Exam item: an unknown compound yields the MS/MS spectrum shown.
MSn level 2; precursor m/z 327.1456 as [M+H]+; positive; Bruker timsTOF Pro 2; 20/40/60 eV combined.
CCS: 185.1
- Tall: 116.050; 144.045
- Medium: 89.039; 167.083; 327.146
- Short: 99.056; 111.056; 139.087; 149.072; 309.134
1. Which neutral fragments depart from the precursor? H2O (water) to 309.134
2. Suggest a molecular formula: C17H18N4O3
3. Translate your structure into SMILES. c1c(OC2COCC2NC(=O)c2ccc(C#N)cc2C)cnn1C
